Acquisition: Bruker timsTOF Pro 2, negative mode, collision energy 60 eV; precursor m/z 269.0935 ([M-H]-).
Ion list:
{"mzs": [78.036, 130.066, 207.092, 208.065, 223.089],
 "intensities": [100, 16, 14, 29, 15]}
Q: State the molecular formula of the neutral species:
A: C15H14N2O3
Q: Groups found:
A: carboxylic acid; amide; benzene ring; pyridine
Q: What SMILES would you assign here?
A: Cc1ccc(N(C)C(=O)c2cccnc2)c(C(=O)O)c1
